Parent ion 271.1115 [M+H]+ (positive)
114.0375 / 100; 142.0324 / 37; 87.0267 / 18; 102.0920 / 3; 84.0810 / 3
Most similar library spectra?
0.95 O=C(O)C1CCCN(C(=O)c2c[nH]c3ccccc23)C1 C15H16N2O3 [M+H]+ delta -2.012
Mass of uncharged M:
270.1038
Which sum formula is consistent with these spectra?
C12H18N2O3S
Precursor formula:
C12H19N2O3S+
Assigned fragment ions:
142.0324 C6H8NOS+, 114.0375 C5H8NS+
Motif-indicating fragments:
84.0810 = tetrahydropyridinium (piperidine type)
Note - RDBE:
5
Which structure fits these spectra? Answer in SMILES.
Cc1sc(=O)n(CC(=O)N2CCCC(O)C2)c1C
MS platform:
Bruker timsTOF Pro 2
Which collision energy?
40 eV
Collision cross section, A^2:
157.6
